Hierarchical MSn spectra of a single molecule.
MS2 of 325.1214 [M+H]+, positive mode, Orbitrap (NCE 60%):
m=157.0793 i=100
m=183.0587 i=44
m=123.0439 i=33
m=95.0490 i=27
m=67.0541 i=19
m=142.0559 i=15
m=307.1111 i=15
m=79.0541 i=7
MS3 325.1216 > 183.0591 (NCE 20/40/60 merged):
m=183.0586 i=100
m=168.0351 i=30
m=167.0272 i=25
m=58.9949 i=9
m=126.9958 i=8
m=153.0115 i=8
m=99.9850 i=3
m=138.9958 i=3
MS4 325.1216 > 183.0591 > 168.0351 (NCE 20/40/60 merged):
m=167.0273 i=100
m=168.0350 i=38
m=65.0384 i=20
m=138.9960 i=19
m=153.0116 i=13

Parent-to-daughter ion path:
C15H21N2O4S+ -(C7H10O3)-> C8H11N2OS+ -(CH3)-> C7H8N2OS+
{"formula": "C15H20N2O4S", "smiles": "CC(C)(C)c1csc(NC(=O)C2C3CCC(O3)C2C(=O)O)n1", "name": "3-[(4-tert-butyl-1,3-thiazol-2-yl)carbamoyl]-7-oxabicyclo[2.2.1]heptane-2-carboxylic acid"}
